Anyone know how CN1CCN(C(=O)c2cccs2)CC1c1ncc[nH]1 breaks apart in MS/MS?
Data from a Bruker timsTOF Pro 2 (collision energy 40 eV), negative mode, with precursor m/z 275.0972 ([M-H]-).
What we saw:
+++ [>30%]: m/z 122.074 [C6H8N3-],107.050,82.997 [C4H3S-]
++ [5-30%]: m/z 148.087 [C8H10N3-],106.042 [C5H4N3-],105.038
Ion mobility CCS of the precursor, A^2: 161.0
